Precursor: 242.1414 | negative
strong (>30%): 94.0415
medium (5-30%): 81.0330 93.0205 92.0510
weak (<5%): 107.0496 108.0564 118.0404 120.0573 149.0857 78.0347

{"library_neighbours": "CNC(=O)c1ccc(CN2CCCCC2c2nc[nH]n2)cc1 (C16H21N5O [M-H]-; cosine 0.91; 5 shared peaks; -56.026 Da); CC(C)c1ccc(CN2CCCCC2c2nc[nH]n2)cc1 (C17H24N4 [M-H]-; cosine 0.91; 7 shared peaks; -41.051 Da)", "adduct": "[M-H]-", "formula": "C13H17N5", "groups": "tertiary amine; pyridine; piperidine", "smiles": "c1cc(CN2CCCCC2c2nc[nH]n2)ccn1", "instrument": "Bruker timsTOF Pro 2", "collision_energy": "60 eV", "ccs": "159.4"}
